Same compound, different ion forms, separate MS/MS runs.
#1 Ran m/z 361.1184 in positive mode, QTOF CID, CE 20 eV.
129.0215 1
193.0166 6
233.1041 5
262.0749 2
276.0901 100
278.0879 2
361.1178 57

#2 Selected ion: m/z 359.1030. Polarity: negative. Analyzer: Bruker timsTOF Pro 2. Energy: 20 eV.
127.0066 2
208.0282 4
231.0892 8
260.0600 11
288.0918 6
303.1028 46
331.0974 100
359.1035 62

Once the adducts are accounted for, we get 360.1111 from 361.1184 as [M+H]+, 360.1103 from 359.1030 as [M-H]-.
Formula	C16H17ClN6O2
Fragments	from the [M+H]+ precursor, 276.0901 C14H15ClN3O+; 193.0166 C9H6ClN2O+
Smiles	O=c1nc(C2CCCCN2Cc2cc(=O)n3cc(Cl)ccc3n2)[nH][nH]1
